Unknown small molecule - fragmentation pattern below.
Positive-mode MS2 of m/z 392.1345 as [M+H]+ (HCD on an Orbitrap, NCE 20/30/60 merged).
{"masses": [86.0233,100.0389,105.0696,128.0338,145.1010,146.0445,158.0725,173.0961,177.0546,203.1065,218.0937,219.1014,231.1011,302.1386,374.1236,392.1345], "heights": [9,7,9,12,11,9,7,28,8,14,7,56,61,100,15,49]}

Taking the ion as [M+H]+, the neutral mass is 392.1345 - 1.0073 = 391.1272 Da.
Of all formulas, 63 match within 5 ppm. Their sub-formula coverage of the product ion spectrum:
C12H21N7O6S -0.5 ppm, 100%
C10H23FN5O8P +1.0 ppm, 97%
C19H21NO8 +1.3 ppm, 100%
Tied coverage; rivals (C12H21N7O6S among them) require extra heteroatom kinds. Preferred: C19H21NO8, +1.3 ppm, RDBE 10.
Annotated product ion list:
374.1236 C19H20NO7+, loss of water (H2O)
302.1386 C17H20NO4+, loss of C2H2O4
231.1011 C14H15O3+, loss of C5H7NO5
219.1014 C13H15O3+, loss of C6H7NO5
203.1065 C13H15O2+, loss of C6H7NO6
173.0961 C12H13O+, loss of C7H9NO7
145.1010 C11H13+, loss of C8H9NO8
128.0338 C5H6NO3+, loss of C14H16O5
86.0233 C3H4NO2+, loss of C16H18O6
Interpreted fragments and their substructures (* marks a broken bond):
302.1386 *CC(*)NC(=O)COc1ccc2c(CCC)cc(=O)oc2c1C
231.1011 *COc1ccc2c(CCC)cc(=O)oc2c1C
219.1014 *Oc1ccc2c(CCC)cc(=O)oc2c1C
203.1065 *c1ccc2c(CCC)cc(=O)oc2c1C
Pretty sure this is EiM07-16913, C19H21NO8, SMILES CCCc1cc(=O)oc2c(C)c(OCC(=O)NC(CC(=O)O)C(=O)O)ccc12.
Mirror-image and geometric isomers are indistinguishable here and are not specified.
